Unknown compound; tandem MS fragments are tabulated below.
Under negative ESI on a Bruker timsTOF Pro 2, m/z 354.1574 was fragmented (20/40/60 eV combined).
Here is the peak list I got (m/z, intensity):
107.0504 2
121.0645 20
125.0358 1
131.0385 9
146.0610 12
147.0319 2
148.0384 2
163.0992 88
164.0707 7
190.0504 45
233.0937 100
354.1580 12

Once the [M-H]- adduct is accounted for, M = 354.1574 + 1.0073 = 355.1647 Da.
Neutral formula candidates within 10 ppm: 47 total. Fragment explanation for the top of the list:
C18H21N5O3 +0.7 ppm, 100%
C18H29NO2S2 +2.0 ppm, 100%
C15H22FN5O4 -2.6 ppm, 100%
C13H22ClN9O +3.1 ppm, 100%
C12H22N9O2P +3.6 ppm, 100%
Tied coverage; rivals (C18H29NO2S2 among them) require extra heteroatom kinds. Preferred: C18H21N5O3, +0.7 ppm, RDBE 11.
How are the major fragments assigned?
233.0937 C12H13N2O3-, loss of C6H7N3
190.0504 C10H8NO3-, loss of C8H12N4
164.0707 C9H10NO2-, loss of C9H10N4O
163.0992 C8H11N4-, loss of C10H9NO3
146.0610 C9H8NO-, loss of C9H12N4O2
The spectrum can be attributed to N-(2-{3-cyclopropyl-5H,6H,7H,8H-[1,2,4]triazolo[4,3-a]pyrazin-7-yl}-2-oxoethyl)-3-methoxybenzamide, C18H21N5O3, c12nnc(C3CC3)n1CCN(C(=O)CNC(=O)c1cccc(OC)c1)C2.
